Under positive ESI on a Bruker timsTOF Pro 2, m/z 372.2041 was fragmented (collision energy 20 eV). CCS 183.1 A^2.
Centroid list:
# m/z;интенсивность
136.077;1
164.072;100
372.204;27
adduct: [M+H]+
formula: C19H25N5O3
precursor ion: C19H26N5O3+
fragments: 164.072 C9H10NO2+
groups: amide, methoxy, pyridine, pyrrolidine
smiles: COc1cccc(CCC(=O)N2CCC(C3CC3)C2c2n[nH]c(=O)n2C)n1
